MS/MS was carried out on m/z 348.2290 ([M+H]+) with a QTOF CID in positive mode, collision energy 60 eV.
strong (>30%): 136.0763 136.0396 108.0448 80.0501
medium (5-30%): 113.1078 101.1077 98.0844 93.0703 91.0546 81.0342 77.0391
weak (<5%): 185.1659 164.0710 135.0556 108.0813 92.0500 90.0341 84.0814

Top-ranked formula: C19H29N3O3. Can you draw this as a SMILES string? CCOc1cccc(CC(=O)N2CCN(C3CCOCC3)CC2C)n1.
